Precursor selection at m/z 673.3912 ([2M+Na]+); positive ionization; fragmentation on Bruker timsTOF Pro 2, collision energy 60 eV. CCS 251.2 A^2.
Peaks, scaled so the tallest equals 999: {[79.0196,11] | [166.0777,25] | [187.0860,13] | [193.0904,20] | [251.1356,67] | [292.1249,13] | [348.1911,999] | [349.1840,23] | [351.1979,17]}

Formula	C16H27N3O4
Precursor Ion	C32H54N6NaO8+
Smiles	C1(COCC(=O)N(C)C)CN(Cc2cc(C)no2)CC(C)(C)O1
